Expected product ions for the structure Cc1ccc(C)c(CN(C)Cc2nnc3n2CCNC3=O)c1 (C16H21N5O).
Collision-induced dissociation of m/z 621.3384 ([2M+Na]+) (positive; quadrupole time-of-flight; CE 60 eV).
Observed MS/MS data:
Product m/z|rel. int.|ion
322.1643|100|C16H21N5NaO+
161.0442|22|C5H6N4NaO+
119.0860|9|C9H11+
162.1272|4|C11H16N+
